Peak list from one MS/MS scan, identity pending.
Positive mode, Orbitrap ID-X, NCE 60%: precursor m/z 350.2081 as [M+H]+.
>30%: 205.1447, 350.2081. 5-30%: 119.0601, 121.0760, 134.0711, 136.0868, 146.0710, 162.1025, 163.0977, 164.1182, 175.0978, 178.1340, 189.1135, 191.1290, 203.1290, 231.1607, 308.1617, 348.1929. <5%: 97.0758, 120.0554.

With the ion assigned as [M+H]+, the free molecule has mass 350.2081 - 1.0073 = 349.2008.
Tolerance 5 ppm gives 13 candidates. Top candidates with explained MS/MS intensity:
C11H27N9O2S -0.1 ppm, 22%
C18H27N3O4 +1.9 ppm, 35%
C19H23N7 -1.9 ppm, 100%
C12H28N7O3P +4.9 ppm, 17%
The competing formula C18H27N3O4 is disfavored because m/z 205.1447, explained by C19H23N7 as C11H17N4+, is not a subformula ion of it.
Chosen: C19H23N7. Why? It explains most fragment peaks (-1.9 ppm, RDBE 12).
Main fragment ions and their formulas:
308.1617 C16H18N7+, loss of C3H6
231.1607 C13H19N4+, loss of C6H5N3
205.1447 C11H17N4+, loss of C8H7N3
203.1290 C11H15N4+, loss of C8H9N3
191.1290 C10H15N4+, loss of C9H9N3
163.0977 C8H11N4+, loss of C11H13N3
162.1025 C9H12N3+, loss of C10H12N4
146.0710 C8H8N3+, loss of C11H16N4
136.0868 C7H10N3+, loss of C12H14N4
Parts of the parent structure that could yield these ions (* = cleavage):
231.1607 *CCN(CC*)c1cc(C)nc(N2CCCC2)n1
162.1025 *c1cc(C)nc(N2CCCC2)n1
ID: Cc1cc(N2CCN(c3cnccc3C#N)CC2)nc(N2CCCC2)n1  FORMULA: C19H23N7
